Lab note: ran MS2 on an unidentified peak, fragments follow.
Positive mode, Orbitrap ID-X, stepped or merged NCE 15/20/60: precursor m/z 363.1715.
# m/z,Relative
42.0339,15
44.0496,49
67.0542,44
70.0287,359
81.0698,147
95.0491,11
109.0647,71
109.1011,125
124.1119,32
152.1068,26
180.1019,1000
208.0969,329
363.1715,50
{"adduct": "[M+H]+", "formula": "C19H23FN2O4", "smiles": "CCOc1cc(F)ccc1NC(=O)C(C)N1C(=O)C2CCCCC2C1=O"}
